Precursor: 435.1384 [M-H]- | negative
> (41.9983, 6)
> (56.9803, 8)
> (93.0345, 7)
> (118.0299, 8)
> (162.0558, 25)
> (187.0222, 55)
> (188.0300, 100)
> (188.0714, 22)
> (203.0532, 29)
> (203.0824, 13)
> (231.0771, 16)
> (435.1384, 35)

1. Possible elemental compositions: C24H24N2O4S (0.0 ppm), C19H22ClF5N4 (+0.8 ppm), C13H20F3N10O2P (-0.8 ppm), C19H19F3N6O3 (-3.2 ppm); 121 CHNOPSFCl formulas within 5 ppm
2. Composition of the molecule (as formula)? C24H24N2O4S
3. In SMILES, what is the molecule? c1(C(=O)N2CCN(C(=O)c3cccc(O)c3)CC2)cc(-c2ccc(OC)cc2)c(C)s1
4. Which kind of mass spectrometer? Orbitrap ID-X, MSn scans merged into one pseudo-MS2
5. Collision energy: stepped or merged NCE 20/40/45/60
